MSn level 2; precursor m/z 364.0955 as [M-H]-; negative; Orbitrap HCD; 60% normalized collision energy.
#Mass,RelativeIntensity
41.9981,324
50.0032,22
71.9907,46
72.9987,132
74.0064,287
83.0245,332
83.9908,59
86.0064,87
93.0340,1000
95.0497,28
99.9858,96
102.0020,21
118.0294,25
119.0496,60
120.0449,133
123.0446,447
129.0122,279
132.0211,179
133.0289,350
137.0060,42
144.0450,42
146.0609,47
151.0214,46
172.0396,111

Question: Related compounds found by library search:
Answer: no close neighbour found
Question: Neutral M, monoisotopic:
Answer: 365.1045
Question: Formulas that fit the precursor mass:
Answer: C12H21ClN5O4P (+2.2 ppm), C12H23F3NO4PS (-2.7 ppm), C19H21ClFNOS (+3.1 ppm), C19H16ClN5O (-4.3 ppm), C16H19N3O5S (-4.8 ppm); 57 CHNOPSFCl formulas within 5 ppm
Question: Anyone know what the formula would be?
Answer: C16H19N3O5S
Question: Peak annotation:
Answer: 133.0289 C8H5O2-; 129.0122 C4H5N2OS-; 120.0449 C7H6NO-; 93.0340 C6H5O-; 83.0245 C3H3N2O-; 74.0064 C2H4NS-; 72.9987 C2H3NS-; 41.9981 CNO-
Question: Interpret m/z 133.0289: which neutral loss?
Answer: C8H13N3O3S
Question: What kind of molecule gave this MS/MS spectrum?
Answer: Organoheterocyclic compounds > Lactams > Beta lactams
Question: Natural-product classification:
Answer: Amino acids and Peptides > β-lactams > Penicillins
Question: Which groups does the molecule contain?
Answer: carboxylic acid; amide; lactam; phenol; primary amine; thioether; benzene ring
Question: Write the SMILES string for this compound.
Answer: CC1(C)SC2C(NC(=O)C(N)c3ccc(O)cc3)C(=O)N2C1C(=O)O
Question: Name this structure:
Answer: amoxicillin
Question: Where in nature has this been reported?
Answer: Podophyllum peltatum, Arundo donax
